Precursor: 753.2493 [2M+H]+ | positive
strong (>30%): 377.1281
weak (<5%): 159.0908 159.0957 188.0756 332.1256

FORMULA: C17H20N4O4S
PRECURSOR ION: C34H41N8O8S2+
NAME: 3-(1H-indol-3-yl)-2-(1,3,5-trimethyl-1H-pyrazole-4-sulfonamido)propanoic acid
SMILES: Cc1nn(C)c(C)c1S(=O)(=O)NC(Cc1c[nH]c2ccccc12)C(=O)O
INSTRUMENT: Bruker timsTOF Pro 2
COLLISION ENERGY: 20 eV
CCS: 248.3
